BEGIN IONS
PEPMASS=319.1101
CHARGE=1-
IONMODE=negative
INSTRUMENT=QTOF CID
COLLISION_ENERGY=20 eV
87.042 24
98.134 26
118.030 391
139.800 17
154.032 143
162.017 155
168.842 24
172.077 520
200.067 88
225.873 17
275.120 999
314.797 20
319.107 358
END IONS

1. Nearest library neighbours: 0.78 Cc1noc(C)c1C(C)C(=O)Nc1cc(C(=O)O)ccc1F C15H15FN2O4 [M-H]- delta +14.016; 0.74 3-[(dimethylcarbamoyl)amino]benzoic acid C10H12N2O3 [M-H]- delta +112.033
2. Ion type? [M-H]-
3. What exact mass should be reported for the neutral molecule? 320.1172
4. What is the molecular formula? C16H17FN2O4
5. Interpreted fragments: 275.120 C15H16FN2O2-; 162.017 C8H4NO3-; 118.030 C7H4NO-
6. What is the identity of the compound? 3-[2-(3,5-diethyl-1,2-oxazol-4-yl)acetamido]-4-fluorobenzoic acid
7. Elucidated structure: CCc1noc(CC)c1CC(=O)Nc1cc(C(=O)O)ccc1F
